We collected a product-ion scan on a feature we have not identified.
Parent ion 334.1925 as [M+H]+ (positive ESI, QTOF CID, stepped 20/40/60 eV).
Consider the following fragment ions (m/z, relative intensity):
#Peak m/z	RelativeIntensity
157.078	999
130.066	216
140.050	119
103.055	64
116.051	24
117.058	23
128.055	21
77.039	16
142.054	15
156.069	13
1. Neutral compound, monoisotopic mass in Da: 333.1841
2. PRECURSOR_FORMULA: C21H24N3O+
3. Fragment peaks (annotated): 157.078 C10H9N2+; 140.050 C10H6N+; 130.066 C9H8N+
4. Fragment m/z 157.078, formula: C10H9N2+
5. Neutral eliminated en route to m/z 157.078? C11H15NO
6. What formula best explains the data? C21H23N3O
7. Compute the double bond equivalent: 12
8. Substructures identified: secondary amine; benzene ring; pyrazole
9. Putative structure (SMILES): c1(C2OCCC2CNCc2c[nH]nc2-c2ccccc2)ccccc1
